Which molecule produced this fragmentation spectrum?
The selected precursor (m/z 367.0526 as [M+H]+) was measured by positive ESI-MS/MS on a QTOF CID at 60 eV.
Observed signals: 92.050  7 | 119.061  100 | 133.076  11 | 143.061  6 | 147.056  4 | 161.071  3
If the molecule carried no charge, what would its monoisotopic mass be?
366.0441
Identify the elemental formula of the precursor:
C16H16ClN2O4S+
Which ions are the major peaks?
147.056 C8H7N2O+, 143.061 C9H7N2+, 133.076 C8H9N2+, 119.061 C7H7N2+, 92.050 C6H6N+
Formula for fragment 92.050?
C6H6N+
Assign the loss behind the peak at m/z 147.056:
C8H9ClO3S
What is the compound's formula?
C16H15ClN2O4S
Compute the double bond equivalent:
10
Substructures:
lactam, methoxy, aniline nitrogen, sulfonamide, benzene ring, aryl chloride
Candidate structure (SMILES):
O=S(=O)(c1ccc(OC)c(Cl)c1)N1c2ccccc2NC(=O)C1C
